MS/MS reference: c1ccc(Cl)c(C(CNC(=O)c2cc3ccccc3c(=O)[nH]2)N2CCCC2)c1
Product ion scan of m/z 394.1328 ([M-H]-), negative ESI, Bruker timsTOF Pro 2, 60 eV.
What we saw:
strong (>30%): 144.0454 [C9H6NO-]
medium (5-30%): 115.0420 [C8H5N-] 116.0500 [C8H6N-]
weak (<5%): 143.0369
